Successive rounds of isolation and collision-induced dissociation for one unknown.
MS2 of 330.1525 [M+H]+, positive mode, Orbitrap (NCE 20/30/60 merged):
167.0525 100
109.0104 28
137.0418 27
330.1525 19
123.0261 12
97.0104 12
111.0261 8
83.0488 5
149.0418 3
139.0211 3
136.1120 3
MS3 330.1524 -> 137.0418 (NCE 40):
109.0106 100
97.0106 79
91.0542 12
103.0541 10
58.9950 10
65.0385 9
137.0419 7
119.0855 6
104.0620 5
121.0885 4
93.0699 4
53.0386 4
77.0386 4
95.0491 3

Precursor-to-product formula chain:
C19H24NO2S+ -(C11H15NO2)-> C8H9S+
- Neutral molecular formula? C19H23NO2S
- Can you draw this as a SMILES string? Cc1cc(C)c(NC(=O)C2(c3cccs3)CCOCC2)c(C)c1
